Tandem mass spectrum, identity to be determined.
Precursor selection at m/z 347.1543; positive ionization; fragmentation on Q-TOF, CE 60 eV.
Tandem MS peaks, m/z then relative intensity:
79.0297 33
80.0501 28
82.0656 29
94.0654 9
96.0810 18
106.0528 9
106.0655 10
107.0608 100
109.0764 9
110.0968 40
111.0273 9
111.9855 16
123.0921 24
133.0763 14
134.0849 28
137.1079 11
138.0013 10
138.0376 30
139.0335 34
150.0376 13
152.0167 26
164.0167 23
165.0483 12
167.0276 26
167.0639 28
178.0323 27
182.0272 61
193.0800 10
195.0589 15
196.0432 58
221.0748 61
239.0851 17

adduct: [M+H]+
formula: C17H22N4O2S
smiles: n1ccncc1C(C)N1CCC(c2nc(C(=O)OCC)cs2)CC1
name: ethyl 2-{1-[1-(pyrazin-2-yl)ethyl]piperidin-4-yl}-1,3-thiazole-4-carboxylate
